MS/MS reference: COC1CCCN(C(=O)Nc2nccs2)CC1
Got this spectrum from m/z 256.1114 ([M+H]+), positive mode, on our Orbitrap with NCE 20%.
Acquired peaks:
Major, above 30% of base peak: m/z 130.1226 [C7H16NO+]
Moderate, 5-30%: m/z 98.0964 [C6H12N+]	126.9959 [C4H3N2OS+]	156.1018 [C8H14NO2+]
Minor, below 5%: m/z 102.0549	256.1114 [C11H18N3O2S+]
